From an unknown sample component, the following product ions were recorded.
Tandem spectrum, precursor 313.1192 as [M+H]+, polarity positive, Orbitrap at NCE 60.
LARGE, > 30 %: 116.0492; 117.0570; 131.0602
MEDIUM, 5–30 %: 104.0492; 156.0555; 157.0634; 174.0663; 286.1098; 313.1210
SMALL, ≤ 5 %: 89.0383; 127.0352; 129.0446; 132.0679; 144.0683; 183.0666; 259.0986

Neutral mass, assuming [M+H]+: 313.1192 - 1.0073 = 312.1119 Da.
Of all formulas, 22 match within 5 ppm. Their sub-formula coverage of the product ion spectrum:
C14H17FN2O5 -0.7 ppm, 81%
C10H16N8O2S +0.7 ppm, 90%
C18H12N6 -1.3 ppm, 95%
C15H21FN2S2 -3.5 ppm, 87%
Best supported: C18H12N6, mass error -1.3 ppm, RDBE 16.
Key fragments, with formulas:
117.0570 C8H7N+, loss of C10H6N5
116.0492 C8H6N+, loss of C10H7N5
Conclusion: 2-(1H-indol-3-yl)-7-(pyridin-3-yl)[1,2,4]triazolo[1,5-a]pyrimidine, C18H12N6, c1cncc(-c2ccnc3nc(-c4c[nH]c5ccccc45)nn23)c1.
